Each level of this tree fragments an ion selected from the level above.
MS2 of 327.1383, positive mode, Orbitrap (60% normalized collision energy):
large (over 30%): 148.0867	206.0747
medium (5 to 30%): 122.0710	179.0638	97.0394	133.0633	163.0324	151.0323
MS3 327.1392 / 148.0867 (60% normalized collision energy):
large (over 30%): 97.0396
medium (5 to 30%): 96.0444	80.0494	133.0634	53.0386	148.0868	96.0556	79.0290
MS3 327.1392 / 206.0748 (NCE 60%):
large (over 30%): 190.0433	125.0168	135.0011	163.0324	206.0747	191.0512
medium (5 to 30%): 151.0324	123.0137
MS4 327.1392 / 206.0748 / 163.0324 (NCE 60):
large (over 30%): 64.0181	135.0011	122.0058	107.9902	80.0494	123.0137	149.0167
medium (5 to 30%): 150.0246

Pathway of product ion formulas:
C16H19N6S+, minus C8H9N3S gives C8H10N3+
C16H19N6S+, minus C6H7N3 gives C10H12N3S+, minus C2H5N gives C8H7N2S+
adduct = [M+H]+
formula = C16H18N6S
smiles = CCc1nc(N2CCN(c3ncccn3)CC2)c2ccsc2n1
